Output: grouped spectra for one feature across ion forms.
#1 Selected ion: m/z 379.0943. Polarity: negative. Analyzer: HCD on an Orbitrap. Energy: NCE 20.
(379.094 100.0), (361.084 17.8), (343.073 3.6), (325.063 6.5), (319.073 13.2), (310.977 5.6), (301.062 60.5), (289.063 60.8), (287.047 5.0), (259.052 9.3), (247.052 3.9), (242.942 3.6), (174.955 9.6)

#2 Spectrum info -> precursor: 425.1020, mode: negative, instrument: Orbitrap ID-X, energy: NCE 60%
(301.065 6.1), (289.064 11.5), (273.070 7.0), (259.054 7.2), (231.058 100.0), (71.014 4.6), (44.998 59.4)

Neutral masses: 380.1016 from 379.0943 as [M-H]-; 380.1038 from 425.1020 as [M+HCOO]-.
{"formula": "C19H21ClO6", "fragments": "from the [M+HCOO]- precursor, 301.065 C17H14ClO3-, 289.064 C16H14ClO3-, 273.070 C16H14ClO2-, 259.054 C15H12ClO2-, 231.058 C14H12ClO-", "smiles": "OCC1OC(c2ccc(Cl)c(Cc3ccc(O)cc3)c2)C(O)C(O)C1O"}
